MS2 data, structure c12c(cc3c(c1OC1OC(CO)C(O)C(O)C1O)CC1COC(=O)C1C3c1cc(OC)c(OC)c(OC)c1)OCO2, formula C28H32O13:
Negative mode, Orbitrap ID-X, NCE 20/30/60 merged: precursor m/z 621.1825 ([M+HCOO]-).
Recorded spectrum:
S above 30% of base peak | 413.122 [C22H21O8-] 281.044 [C16H9O5-] 253.050 [C15H9O4-]
M 5-30% | 383.076 [C20H15O8-] 355.079 173.060 [C11H9O2-] 59.014 [C2H3O2-]
